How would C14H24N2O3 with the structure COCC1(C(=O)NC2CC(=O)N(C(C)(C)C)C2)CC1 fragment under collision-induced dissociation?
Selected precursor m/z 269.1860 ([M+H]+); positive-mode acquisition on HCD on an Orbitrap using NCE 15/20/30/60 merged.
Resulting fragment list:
53.038 [23] 55.054 [14] 57.070 [9] 59.049 [9] 81.033 [15] 84.044 [75] 98.060 [17] 113.059 [20] 130.086 [97] 140.107 [13] 213.124 [100] 269.186 [30]
